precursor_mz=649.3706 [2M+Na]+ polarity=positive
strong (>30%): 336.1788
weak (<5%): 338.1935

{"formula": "C17H23N5O", "fragments": "336.1788 C17H23N5NaO+", "instrument": "Bruker timsTOF Pro 2", "collision_energy": "20 eV", "ccs": "242.2"}
